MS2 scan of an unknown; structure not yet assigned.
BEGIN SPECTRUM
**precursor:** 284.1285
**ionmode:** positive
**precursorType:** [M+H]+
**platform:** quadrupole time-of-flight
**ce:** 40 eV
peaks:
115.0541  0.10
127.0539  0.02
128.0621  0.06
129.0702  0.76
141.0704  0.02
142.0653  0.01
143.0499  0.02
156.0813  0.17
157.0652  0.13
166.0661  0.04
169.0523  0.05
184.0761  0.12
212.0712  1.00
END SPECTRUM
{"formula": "C17H17NO3", "smiles": "C=CCCOC(=O)c1cc(-c2ccccc2)c(C)[nH]c1=O"}
